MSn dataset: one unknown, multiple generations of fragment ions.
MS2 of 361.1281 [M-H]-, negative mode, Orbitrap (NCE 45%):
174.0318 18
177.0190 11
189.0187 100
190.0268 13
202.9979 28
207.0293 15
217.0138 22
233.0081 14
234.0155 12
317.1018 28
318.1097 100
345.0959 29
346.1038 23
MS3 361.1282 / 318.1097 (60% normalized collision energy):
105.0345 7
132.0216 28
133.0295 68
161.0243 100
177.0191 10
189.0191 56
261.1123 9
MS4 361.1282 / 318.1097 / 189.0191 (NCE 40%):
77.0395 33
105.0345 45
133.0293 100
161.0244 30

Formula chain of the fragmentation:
C19H21O7-, minus C2H3O gives C17H18O6-, minus C7H13O2 gives C10H5O4-
1. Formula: C19H22O7
2. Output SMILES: CCCCCCOC(=O)c1cc(=O)c(O)c2c(O)c(O)c(OC)cc2c1
3. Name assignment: CU-CPT22
